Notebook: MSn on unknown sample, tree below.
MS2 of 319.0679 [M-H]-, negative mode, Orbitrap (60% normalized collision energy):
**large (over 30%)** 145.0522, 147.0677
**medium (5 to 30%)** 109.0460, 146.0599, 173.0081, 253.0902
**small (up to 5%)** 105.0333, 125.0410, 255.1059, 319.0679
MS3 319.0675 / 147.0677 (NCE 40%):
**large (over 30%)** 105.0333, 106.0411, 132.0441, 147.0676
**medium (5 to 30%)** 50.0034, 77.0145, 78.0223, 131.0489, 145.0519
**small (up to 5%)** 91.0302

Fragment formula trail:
C14H12FN4O2S-, minus C7H5FO2S gives C7H7N4-
{"formula": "C14H13FN4O2S", "smiles": "Cc1nc2c(NS(=O)(=O)c3ccc(F)c(C)c3)cccn2n1", "name": "4-FLUORO-3-METHYL-N-{2-METHYL-[1,2,4]TRIAZOLO[1,5-A]PYRIDIN-8-YL}BENZENE-1-SULFONAMIDE"}
